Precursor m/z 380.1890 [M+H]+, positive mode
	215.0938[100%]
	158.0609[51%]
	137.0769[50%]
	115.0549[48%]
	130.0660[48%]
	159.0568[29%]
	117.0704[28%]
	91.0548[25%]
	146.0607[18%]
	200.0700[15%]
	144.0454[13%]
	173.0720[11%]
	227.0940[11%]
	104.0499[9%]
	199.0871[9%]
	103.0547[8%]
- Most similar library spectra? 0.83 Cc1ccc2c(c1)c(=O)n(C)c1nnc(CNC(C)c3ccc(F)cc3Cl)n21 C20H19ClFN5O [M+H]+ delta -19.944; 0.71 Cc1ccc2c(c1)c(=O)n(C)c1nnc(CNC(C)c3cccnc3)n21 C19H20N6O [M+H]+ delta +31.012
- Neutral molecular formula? C21H22FN5O
- How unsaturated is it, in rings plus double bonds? 13
- Structure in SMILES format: Cc1ccc2c(c1)c(=O)n(C)c1nnc(CNC(C)c3ccc(C)c(F)c3)n21
- Instrument: Bruker timsTOF Pro 2
- Collision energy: 60 eV
- CCS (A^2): 184.2
